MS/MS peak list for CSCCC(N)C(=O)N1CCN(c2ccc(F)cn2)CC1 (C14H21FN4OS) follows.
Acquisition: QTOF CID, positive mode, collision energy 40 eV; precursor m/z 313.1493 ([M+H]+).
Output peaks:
No.|M/Z|rel_int
1|139.067|1.000
2|182.109|0.302
3|165.083|0.196
4|104.054|0.133
5|166.080|0.077
6|180.094|0.066
7|96.024|0.043
8|265.145|0.031
9|125.072|0.026
10|61.011|0.026
11|113.052|0.023
12|137.051|0.020
CCS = 173.4
